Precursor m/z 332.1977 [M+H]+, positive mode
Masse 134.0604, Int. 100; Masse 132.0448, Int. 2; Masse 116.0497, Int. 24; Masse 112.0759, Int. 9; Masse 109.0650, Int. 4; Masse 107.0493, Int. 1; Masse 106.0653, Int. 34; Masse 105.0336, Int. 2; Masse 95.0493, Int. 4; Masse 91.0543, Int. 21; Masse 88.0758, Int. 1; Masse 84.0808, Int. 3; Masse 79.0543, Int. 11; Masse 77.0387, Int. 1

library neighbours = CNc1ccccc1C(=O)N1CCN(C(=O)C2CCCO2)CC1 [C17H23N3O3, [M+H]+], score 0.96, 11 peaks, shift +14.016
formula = C18H25N3O3
diagnostic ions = 84.0808 = tetrahydropyridinium (piperidine type)
smiles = CNc1ccccc1C(=O)N1CCC(C(=O)N2CCOCC2)CC1
instrument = Orbitrap ID-X
collision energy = NCE 60
